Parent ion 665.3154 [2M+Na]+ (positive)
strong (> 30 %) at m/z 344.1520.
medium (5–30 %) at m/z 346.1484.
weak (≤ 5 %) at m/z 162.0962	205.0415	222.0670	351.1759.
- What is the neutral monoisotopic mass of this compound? 321.1623
- Best-fit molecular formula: C15H23N5OS
- Which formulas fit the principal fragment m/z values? 344.1520 C15H23N5NaOS+
- Annotated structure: CCC(NC(=O)NC(C)c1cn(C)nc1C)c1nc(C)cs1
- MS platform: Bruker timsTOF Pro 2
- CE: stepped 20/40/60 eV
- CCS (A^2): 253.2
